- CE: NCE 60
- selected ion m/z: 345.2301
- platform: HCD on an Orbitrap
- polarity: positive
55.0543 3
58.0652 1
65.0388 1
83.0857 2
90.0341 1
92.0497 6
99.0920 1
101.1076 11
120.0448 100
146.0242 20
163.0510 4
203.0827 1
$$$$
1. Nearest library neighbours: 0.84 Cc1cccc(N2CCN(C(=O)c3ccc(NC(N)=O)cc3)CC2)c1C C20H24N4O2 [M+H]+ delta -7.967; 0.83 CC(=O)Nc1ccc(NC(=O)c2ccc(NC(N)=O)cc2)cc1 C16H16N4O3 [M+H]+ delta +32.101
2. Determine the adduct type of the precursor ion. [M+H]+
3. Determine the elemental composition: C19H28N4O2
4. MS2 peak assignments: 146.0242 C8H4NO2+; 120.0448 C7H6NO+; 101.1076 C5H13N2+
5. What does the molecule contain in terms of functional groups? amide, tertiary amine, urea, benzene ring, piperazine
6. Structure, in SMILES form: C1(NC(=O)Nc2ccccc2C(=O)N2CCN(C)CC2)CCCCC1
